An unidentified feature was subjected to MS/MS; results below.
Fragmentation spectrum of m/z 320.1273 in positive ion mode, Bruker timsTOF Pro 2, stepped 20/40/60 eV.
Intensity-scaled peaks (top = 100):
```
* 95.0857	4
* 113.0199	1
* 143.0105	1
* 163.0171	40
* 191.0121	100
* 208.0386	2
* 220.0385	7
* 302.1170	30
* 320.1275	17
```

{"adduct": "[M+H]+", "fragments": "302.1170 C15H16F4NO+, 220.0385 C9H6F4NO+, 191.0121 C8H3F4O+, 163.0171 C7H3F4+, 95.0857 C7H11+", "formula": "C15H17F4NO2", "groups": "amide; alcohol; benzene ring; piperidine; trifluoromethyl; aryl fluoride", "smiles": "CC(O)C1CCN(C(=O)c2cccc(C(F)(F)F)c2F)CC1"}
